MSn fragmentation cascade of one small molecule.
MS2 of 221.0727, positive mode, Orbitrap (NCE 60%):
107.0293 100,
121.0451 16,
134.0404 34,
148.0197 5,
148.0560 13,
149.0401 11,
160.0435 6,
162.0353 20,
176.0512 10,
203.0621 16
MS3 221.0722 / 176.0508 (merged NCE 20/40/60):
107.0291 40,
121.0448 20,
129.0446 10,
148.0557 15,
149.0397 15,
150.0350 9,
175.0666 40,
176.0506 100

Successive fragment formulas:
C11H10FN2O2+, minus CH3NO gives C10H7FNO+
ADDUCT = [M+H]+
FORMULA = C11H9FN2O2
SMILES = Cn1cncc1-c1cc(F)ccc1C(=O)O
